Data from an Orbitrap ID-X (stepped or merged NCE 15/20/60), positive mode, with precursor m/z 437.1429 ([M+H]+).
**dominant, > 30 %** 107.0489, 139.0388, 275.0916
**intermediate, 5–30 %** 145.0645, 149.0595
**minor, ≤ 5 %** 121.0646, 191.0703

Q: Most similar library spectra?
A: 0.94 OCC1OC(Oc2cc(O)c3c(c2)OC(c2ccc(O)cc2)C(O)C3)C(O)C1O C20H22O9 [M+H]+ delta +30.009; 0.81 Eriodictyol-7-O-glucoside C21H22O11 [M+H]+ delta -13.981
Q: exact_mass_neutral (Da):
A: 436.1369
Q: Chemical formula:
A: C21H24O10
Q: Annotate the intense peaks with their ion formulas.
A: 275.0916 C15H15O5+; 149.0595 C9H9O2+; 139.0388 C7H7O3+; 121.0646 C8H9O+; 107.0489 C7H7O+
Q: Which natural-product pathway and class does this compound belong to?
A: Shikimates and Phenylpropanoids > Flavonoids
Q: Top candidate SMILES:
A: C1c2c(O)cc(OC3OC(CO)C(O)C(O)C3O)cc2OC(c2ccc(O)cc2)C1O
Q: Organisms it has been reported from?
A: Wisteria floribunda
